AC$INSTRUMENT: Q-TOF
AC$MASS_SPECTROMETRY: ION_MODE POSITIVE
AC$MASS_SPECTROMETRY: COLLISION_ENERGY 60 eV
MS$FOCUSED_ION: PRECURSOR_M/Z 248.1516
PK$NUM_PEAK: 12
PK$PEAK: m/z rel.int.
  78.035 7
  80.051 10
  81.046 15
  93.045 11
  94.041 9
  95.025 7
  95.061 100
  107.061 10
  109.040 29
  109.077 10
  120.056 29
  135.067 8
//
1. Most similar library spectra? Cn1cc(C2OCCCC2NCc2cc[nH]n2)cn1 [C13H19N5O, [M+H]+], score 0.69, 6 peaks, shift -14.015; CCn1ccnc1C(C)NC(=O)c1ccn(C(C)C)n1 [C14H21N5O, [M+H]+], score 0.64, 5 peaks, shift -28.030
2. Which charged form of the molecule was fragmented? [M+H]+
3. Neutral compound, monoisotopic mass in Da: 247.1433
4. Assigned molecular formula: C12H17N5O
5. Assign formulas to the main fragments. 120.056 C6H6N3+; 109.077 C6H9N2+; 109.040 C5H5N2O+; 107.061 C6H7N2+; 95.061 C5H7N2+; 93.045 C5H5N2+; 81.046 C4H5N2+; 80.051 C5H6N+
6. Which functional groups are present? methoxy, pyrazole, pyrimidine
7. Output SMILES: CCn1nc(C)c(Nc2nccc(OC)n2)c1C
